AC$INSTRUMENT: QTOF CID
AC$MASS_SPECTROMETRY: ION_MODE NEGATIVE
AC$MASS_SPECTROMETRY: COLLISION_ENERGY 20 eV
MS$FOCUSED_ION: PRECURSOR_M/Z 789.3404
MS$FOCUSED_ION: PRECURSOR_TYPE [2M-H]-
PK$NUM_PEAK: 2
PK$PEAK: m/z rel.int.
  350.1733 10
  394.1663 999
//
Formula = C23H25NO5
Smiles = C1Cc2ccc(C(=O)N3CCc4cc(OC)c(OC)cc4C3CC(=O)O)cc2C1
Name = 2-[2-(2,3-dihydro-1H-indene-5-carbonyl)-6,7-dimethoxy-1,2,3,4-tetrahydroisoquinolin-1-yl]acetic acid
